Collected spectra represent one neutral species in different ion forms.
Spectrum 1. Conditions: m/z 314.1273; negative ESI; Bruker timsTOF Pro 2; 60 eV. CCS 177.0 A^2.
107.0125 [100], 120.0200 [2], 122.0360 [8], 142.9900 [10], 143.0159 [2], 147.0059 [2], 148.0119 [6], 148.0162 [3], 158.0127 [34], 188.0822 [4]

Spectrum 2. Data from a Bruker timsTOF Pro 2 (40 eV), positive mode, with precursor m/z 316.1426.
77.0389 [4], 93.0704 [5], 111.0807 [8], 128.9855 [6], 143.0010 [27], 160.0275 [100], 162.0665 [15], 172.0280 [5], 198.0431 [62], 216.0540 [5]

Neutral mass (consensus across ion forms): 315.1346 from 314.1273 as [M-H]-, 315.1353 from 316.1426 as [M+H]+
FORMULA: C14H22ClN3O3
FRAGMENTS: from the [M-H]- precursor, 188.0822 C10H10N3O-; 158.0127 C5H5ClN3O-; 122.0360 C5H4N3O-
SMILES: CCOC1CC(O)(CNc2nc(OC)ncc2Cl)C1(C)C
